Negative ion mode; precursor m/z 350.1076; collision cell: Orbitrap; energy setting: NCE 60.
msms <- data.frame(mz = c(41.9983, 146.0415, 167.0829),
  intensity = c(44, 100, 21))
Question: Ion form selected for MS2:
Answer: [M+Cl]-
Question: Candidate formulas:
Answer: C17H18FN3O2 (-0.3 ppm), C14H22ClF4N (+1.6 ppm), C12H21F4N3S (-3.3 ppm), C12H18F5N3O (+3.8 ppm); 18 CHNOPSFCl formulas within 5 ppm
Question: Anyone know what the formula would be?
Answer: C17H18FN3O2
Question: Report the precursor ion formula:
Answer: C17H18ClFN3O2-
Question: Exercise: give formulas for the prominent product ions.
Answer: 167.0829 C8H11N2O2-; 146.0415 C9H5FN-; 41.9983 CNO-
Question: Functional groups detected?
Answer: amide; benzene ring; pyridine; aryl fluoride
Question: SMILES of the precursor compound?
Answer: n1cc(C(=O)NC2(C(N)=O)CCCCC2)cc2cc(F)ccc12
